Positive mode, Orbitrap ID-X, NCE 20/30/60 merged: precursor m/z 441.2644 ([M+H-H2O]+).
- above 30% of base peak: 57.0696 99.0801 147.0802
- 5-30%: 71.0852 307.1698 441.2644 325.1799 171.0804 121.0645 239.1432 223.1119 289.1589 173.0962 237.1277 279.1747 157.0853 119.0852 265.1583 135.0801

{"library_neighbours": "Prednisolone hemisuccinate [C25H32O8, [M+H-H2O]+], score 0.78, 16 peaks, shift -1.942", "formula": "C27H38O6", "class": "Lipids and lipid-like molecules > Steroids and steroid derivatives > Pregnane steroids", "smiles": "CC(C)(C)CC(=O)OCC(=O)C1(O)CCC2C3CCC4=CC(=O)C=CC4(C)C3C(O)CC21C", "name": "prednisolone tebutate"}
